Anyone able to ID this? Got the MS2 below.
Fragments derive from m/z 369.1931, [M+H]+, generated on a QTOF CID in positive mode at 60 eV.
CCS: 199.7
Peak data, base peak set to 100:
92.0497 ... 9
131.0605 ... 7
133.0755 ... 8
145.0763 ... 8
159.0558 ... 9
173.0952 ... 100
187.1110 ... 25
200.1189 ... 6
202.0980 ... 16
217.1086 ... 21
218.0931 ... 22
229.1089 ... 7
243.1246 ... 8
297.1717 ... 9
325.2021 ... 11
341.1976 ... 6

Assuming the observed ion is [M+H]+, M is 369.1931 - 1.0073 = 368.1858 Da.
Candidates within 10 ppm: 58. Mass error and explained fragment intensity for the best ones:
C18H29N2O4P -1.8 ppm, 100%
C20H24N4O3 +2.7 ppm, 100%
C14H25N8O2P +5.5 ppm, 100%
Equal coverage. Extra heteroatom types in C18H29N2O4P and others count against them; C20H24N4O3 stands (+2.7 ppm, RDBE 11).
Interpretation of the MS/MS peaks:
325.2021 C19H25N4O+, loss of carbon dioxide (CO2)
297.1717 C17H21N4O+, loss of C3H4O2
217.1086 C11H13N4O+, loss of C9H12O2
202.0980 C11H12N3O+, loss of C9H13NO2
92.0497 C6H6N+, loss of C14H19N3O3
Assign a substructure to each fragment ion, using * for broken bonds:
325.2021 *C1CC2CCCCC2N1C(=O)c1ccc(-n2nc(C)nc2C)cc1
297.1717 *C1CCCCC1N(*)C(=O)c1ccc(-n2nc(C)nc2C)cc1
217.1086 *N(*)C(=O)c1ccc(-n2nc(C)nc2C)cc1
202.0980 *C(=O)c1ccc(-n2nc(C)nc2C)cc1
Correct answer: Cc1nc(C)nn1-c1ccc(C(=O)N2C(C(=O)O)CC3CCCCC32)cc1 with formula C20H24N4O3
